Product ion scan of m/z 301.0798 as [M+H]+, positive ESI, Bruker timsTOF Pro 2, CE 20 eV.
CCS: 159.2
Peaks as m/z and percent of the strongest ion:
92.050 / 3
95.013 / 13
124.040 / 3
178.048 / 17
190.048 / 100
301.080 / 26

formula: C13H11F3N2O3
smiles: O=C(NCc1cccnc1OCC(F)(F)F)c1ccoc1
name: N-{[2-(2,2,2-trifluoroethoxy)pyridin-3-yl]methyl}furan-3-carboxamide
